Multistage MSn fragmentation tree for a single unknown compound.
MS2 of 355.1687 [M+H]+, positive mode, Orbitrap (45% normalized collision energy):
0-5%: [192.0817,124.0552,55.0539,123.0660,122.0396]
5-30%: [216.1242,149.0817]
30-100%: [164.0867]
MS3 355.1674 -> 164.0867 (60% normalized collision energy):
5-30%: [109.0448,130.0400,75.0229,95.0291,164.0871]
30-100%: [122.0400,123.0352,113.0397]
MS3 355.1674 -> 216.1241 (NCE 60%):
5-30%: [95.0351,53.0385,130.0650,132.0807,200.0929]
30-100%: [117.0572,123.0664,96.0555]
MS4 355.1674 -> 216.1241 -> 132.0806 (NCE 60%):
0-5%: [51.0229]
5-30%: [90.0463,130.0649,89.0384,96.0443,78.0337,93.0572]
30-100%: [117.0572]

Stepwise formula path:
C18H20FN6O+ -(C8H9N5O)-> C10H11FN+
C18H20FN6O+ -(C7H6FNO)-> C11H14N5+ -(C2H4N4)-> C9H10N+
Which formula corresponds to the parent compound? C18H19FN6O. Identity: 3-({5-ethyl-[1,2,4]triazolo[1,5-a]pyrimidin-7-yl}amino)-1-(2-fluorophenyl)piperidin-2-one. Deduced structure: C1CCN(c2ccccc2F)C(=O)C1Nc1cc(CC)nc2ncnn12.
